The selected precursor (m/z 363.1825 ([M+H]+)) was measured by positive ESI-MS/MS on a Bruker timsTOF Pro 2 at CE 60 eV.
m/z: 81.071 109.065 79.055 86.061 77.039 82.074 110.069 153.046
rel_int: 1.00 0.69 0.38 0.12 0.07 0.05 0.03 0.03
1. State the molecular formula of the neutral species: C21H22N4O2
2. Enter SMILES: O=C1CCCN1C1CCCCC1C(=O)Nc1cc(C#N)c2ccccc2n1
